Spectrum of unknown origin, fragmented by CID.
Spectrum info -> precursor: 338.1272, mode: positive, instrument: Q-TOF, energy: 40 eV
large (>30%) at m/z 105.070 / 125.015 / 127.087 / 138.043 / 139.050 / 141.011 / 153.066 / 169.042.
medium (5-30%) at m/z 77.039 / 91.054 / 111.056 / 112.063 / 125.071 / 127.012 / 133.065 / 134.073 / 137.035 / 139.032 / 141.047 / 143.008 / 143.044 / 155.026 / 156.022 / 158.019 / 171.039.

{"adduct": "[M+H]+", "neutral_mass": "337.1193", "formula": "C16H20ClN3O3", "groups": "amide; methoxy; benzene ring; pyrazole; aryl chloride", "smiles": "CCOc1cc(Cl)ccc1CNC(=O)c1c(C)nn(C)c1OC"}
